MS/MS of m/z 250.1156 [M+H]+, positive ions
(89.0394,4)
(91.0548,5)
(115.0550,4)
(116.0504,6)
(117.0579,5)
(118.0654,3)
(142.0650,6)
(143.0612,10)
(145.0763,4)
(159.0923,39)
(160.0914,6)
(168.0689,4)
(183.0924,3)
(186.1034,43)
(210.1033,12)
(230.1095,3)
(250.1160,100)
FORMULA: C13H13F2N3
FRAGMENTS: 210.1033 C13H12N3+; 186.1034 C11H12N3+; 143.0612 C9H7N2+
SMILES: Cc1ccc2ncnc(NC3CC(F)(F)C3)c2c1
INSTRUMENT: Bruker timsTOF Pro 2
COLLISION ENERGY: 20/40/60 eV combined
CCS: 155.7
